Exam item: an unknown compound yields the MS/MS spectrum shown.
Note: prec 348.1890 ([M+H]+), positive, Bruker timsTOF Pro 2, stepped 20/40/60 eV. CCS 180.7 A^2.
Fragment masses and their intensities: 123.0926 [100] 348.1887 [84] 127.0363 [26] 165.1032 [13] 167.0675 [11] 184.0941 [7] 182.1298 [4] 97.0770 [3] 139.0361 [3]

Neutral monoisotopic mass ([M+H]+): 348.1890 - 1.0073 = 347.1817 Da
Accurate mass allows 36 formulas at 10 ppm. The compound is C19H23F2N3O (+2.3 ppm, 9 rings plus double bonds).
How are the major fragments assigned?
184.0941 C10H12F2N+, loss of C9H12N2O
182.1298 C9H16N3O+, loss of C10H8F2
167.0675 C10H9F2+, loss of C9H15N3O
165.1032 C9H13N2O+, loss of C10H11F2N
127.0363 C7H5F2+, loss of C12H19N3O
Putative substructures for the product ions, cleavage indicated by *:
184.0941 *NCC1(c2c(F)cccc2F)CC1
182.1298 *NC(=O)CC(C)c1c(C)n[nH]c1C
167.0675 *CC1(c2c(F)cccc2F)CC1
165.1032 *C(=O)CC(C)c1c(C)n[nH]c1C
Output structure Cc1n[nH]c(C)c1C(C)CC(=O)NCC1(c2c(F)cccc2F)CC1, formula C19H23F2N3O.
